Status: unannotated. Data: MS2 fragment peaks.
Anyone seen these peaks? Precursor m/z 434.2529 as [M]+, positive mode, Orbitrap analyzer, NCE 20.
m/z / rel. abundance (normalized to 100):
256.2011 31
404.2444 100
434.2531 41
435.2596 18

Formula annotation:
C22H34N4O5
Translate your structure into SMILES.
COC(=O)c1c(C)[nH]c(C(=O)N2CCC(CC(=O)NCCN3CCOCC3)CC2)c1C
